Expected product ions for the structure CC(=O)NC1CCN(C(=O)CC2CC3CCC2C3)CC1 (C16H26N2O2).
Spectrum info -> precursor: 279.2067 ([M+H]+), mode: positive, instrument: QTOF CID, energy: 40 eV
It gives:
**abundant [over 30%]** 67.054 [C5H7+]; 84.081 [C5H10N+]; 109.101 [C8H13+]; 143.118 [C7H15N2O+]
**less abundant [5 to 30%]** 81.070 [C6H9+]; 95.086 [C7H11+]; 126.091 [C7H12NO+]
**low abundance [up to 5%]** 101.107 [C5H13N2+]
CCS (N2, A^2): 169.7
